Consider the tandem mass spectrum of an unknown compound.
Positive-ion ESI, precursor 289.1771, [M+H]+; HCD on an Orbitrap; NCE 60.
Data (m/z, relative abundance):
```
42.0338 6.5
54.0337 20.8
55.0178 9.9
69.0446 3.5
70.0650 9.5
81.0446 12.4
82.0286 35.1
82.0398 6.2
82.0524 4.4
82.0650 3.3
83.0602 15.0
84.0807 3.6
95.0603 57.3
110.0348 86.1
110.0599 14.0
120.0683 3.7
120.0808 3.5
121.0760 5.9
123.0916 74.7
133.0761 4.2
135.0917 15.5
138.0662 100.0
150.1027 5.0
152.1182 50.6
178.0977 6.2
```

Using [M+H]+, the arithmetic 289.1771 - 1.0073 gives 288.1698 Da for M.
My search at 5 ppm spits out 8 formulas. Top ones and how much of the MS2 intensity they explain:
C14H20N6O -0.1 ppm, 100%
C14H28N2S2 +1.5 ppm, 38%
C11H21FN6O2 -4.1 ppm, 98%
C9H20F4N6 +4.4 ppm, 4%
C13H24N2O5 +4.5 ppm, 48%
Rather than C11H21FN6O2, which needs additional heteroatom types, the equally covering C14H20N6O is selected (-0.1 ppm, RDBE 8).
The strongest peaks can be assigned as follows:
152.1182 C8H14N3+, loss of C6H7N3O
138.0662 C6H8N3O+, loss of C8H13N3
123.0916 C7H11N2+, loss of C7H10N4O
110.0348 C4H4N3O+, loss of C10H17N3
95.0603 C5H7N2+, loss of C9H14N4O
82.0286 C4H4NO+, loss of C10H17N5
54.0337 C3H4N+, loss of C11H17N5O
Portions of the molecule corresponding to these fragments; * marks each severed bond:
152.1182 *N1CCCC(c2ncc[nH]2)C1
138.0662 *C(=O)Cc1cn(CC)nn1
110.0348 *C(=O)Cc1cn(*)nn1
These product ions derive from CCn1cc(CC(=O)N2CCCC(c3ncc[nH]3)C2)nn1, molecular formula C14H20N6O.
